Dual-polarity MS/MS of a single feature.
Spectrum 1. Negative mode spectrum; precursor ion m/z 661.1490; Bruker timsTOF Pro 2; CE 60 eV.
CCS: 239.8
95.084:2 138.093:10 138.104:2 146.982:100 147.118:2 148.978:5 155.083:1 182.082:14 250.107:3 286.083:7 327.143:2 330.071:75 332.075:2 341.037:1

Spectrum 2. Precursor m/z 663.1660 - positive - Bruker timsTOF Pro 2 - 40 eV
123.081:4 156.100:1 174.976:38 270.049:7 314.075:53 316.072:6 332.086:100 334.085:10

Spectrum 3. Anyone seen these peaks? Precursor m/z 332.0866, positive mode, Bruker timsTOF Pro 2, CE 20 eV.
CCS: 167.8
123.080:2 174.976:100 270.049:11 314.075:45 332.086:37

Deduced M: 331.0781 from 661.1490 as [2M-H]-, 331.0794 from 663.1660 as [2M+H]+, 331.0793 from 332.0866 as [M+H]+.
Formula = C15H16ClF2NO3
Fragments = from the [M+H]+ precursor, 314.075 C15H15ClF2NO2+, 270.049 C13H11ClF2NO+, 174.976 C7H2ClF2O+
Smiles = O=C(O)CC1CCCN(C(=O)c2cc(F)c(F)cc2Cl)CC1
